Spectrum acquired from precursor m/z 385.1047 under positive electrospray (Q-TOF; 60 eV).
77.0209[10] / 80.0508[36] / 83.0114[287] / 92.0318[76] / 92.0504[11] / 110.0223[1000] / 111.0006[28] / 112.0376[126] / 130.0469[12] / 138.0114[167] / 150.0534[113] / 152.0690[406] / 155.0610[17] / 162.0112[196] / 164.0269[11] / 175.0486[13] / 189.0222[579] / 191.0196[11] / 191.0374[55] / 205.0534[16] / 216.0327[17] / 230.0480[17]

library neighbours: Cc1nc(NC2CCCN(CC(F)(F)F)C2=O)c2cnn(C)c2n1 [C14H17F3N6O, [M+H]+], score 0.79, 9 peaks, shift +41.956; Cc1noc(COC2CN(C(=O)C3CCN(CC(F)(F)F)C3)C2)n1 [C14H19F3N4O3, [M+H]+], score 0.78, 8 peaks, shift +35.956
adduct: [M+H]+
formula: C17H16ClF3N4O
fragments: 191.0374 C10H8ClN2+; 152.0690 C6H9F3N+; 150.0534 C6H7F3N+; 112.0376 C3H5F3N+; 110.0223 C3H3F3N+; 92.0318 C3H4F2N+; 83.0114 C2H2F3+
smiles: c1cnc(-c2ccc(Cl)cc2)nc1C(=O)NC1CCN(CC(F)(F)F)C1
